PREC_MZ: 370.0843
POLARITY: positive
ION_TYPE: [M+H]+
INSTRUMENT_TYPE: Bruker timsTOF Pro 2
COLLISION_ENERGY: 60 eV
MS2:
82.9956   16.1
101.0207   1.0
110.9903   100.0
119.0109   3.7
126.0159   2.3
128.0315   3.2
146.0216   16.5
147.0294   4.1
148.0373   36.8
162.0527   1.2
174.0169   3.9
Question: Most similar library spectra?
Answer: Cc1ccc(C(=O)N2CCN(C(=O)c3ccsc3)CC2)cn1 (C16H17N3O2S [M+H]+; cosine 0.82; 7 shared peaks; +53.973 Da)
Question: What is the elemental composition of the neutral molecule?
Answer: C16H14F3N3O2S
Question: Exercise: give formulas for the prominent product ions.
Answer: 148.0373 C6H5F3N+, 146.0216 C6H3F3N+, 110.9903 C5H3OS+
Question: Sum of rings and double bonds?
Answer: 10
Question: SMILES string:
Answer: c1cscc1C(=O)N1CCN(C(=O)c2ccncc2C(F)(F)F)CC1
